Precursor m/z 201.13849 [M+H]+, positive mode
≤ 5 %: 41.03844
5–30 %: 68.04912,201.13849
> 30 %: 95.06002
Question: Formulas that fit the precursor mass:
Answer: C13H16N2 (-0.7 ppm)
Question: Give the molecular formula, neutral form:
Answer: C13H16N2
Question: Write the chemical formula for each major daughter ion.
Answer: 95.06002 C5H7N2+
Question: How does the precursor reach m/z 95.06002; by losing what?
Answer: C8H10
Question: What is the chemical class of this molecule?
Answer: Benzene and substituted derivatives / Xylenes
Question: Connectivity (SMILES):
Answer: C(C)(c1cnc[nH]1)c1cccc(C)c1C
Question: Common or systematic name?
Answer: 4-[(1S)-1-(2,3-dimethylphenyl)ethyl]-1H-imidazole
Question: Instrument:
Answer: Orbitrap ID-X
Question: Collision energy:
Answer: merged NCE 20/30/60
